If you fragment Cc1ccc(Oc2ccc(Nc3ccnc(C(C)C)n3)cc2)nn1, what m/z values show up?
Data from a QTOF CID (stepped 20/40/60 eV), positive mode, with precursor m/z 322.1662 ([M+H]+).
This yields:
```
89.039 3
116.050 4
130.065 4
142.053 4
143.060 3
144.068 3
156.068 3
157.074 3
159.079 3
185.071 17
199.087 4
212.082 3
226.097 3
253.109 29
306.135 6
322.167 100
```
